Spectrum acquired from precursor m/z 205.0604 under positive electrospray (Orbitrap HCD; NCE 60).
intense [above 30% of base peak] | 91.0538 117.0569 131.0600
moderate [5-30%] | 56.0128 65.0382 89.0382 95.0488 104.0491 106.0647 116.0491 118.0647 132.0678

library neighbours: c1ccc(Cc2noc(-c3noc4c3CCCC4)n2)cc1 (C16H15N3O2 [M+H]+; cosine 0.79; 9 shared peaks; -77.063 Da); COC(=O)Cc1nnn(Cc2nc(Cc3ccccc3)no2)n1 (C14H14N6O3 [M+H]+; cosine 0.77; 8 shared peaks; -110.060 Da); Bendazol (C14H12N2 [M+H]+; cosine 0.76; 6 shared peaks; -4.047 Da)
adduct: [M+H]+
formula: C10H8N2O3
fragments: 132.0678 C8H8N2+; 131.0600 C8H7N2+; 95.0488 C6H7O+; 89.0382 C7H5+
groups: carboxylic acid, benzene ring, imidazole
smiles: O=C(O)c1ccc(-n2cc[nH]c2=O)cc1
name: 4-(2-oxo-2,3-dihydro-1H-imidazol-1-yl)benzoic acid
